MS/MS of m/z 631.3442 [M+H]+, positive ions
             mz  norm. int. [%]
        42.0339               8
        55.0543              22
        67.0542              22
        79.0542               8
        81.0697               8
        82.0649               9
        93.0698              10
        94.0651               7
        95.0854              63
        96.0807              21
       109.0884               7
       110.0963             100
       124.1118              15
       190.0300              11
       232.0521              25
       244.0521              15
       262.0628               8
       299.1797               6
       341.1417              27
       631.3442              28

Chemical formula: C32H47FN6O4S. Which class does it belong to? Ethers. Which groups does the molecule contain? amide, tertiary amine, sulfonamide, benzene ring, piperidine, pyrimidine, aryl fluoride. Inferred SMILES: CC(C)N(C(=O)c1cc(F)ccc1Oc1cncnc1N1CC2(CCN(CC3CCC(NS(C)(=O)=O)CC3)CC2)C1)C(C)C. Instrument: Orbitrap ID-X, MSn scans merged into one pseudo-MS2. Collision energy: NCE 20/40/60 merged.
